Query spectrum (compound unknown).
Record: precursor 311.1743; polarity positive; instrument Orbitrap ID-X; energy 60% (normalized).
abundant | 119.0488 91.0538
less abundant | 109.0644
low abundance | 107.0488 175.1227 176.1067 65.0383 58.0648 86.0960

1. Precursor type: [M+H]+
2. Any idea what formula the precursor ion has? C19H23N2O2+
3. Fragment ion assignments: 119.0488 C8H7O+, 91.0538 C7H7+
4. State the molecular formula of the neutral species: C19H22N2O2
5. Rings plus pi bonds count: 10
6. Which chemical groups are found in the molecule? amide, benzene ring
7. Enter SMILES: Cc1ccccc1C(=O)NCC(C)NC(=O)c1ccccc1C
8. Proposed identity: 2-methyl-N-{1-methyl-2-[(2-methylbenzoyl)amino]ethyl}benzamide
